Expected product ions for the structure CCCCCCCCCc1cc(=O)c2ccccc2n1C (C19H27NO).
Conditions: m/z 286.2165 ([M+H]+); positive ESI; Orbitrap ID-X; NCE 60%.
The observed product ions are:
ProductMz	norm. int.	Annotation
131.049	3
132.057	10
144.081	3	C10H10N+
158.060	9	C10H8NO+
159.068	5	C10H9NO+
160.076	2	C10H10NO+
172.076	4	C11H10NO+
173.084	100	C11H11NO+
174.092	3	C11H12NO+
186.092	25	C12H12NO+
200.107	3	C13H14NO+
286.217	18	C19H28NO+
